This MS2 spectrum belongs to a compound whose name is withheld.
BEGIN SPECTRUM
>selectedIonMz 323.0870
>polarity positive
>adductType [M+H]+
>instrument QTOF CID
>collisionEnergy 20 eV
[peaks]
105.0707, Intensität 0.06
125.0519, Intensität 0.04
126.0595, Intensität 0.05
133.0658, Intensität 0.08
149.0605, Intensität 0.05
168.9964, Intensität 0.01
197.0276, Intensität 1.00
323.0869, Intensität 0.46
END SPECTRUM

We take [M+H]+, so the intact neutral weighs 323.0870 - 1.0073 = 322.0797 Da.
formula_candidates=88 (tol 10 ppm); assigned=C15H15FN2O3S; error=+3.0 ppm; rdbe=9
Reading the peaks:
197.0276 C9H9O3S+, loss of C6H7FN2
125.0519 C6H6FN2+, loss of C9H10O3S
Q: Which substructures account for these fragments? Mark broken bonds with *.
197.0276 *S(=O)(=O)c1cccc2c1OC(C)C2
125.0519 *N(C)c1ccc(F)cn1
Annotation: CC1Cc2cccc(S(=O)(=O)N(C)c3ccc(F)cn3)c2O1, C15H15FN2O3S
